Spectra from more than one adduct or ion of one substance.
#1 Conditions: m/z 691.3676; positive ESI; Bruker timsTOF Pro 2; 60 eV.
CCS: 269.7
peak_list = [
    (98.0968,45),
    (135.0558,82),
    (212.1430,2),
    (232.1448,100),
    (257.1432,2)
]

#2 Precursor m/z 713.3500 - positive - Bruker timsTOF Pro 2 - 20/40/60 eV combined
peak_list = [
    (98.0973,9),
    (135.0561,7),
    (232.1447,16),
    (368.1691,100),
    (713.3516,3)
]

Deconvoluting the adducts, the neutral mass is 345.1802 from 691.3676 as [2M+H]+, 345.1804 from 713.3500 as [2M+Na]+.
1. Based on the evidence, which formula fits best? C17H23N5O3
2. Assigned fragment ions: from the [2M+H]+ precursor, 232.1448 C13H18N3O+; 135.0558 C7H7N2O+; 98.0968 C6H12N+
3. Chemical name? 1-(5-cyclopropyl-1H-pyrazole-3-carbonyl)-2-[5-(methoxymethyl)-1,2,4-oxadiazol-3-yl]azepane
4. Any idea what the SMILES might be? COCc1nc(C2CCCCCN2C(=O)c2cc(C3CC3)[nH]n2)no1
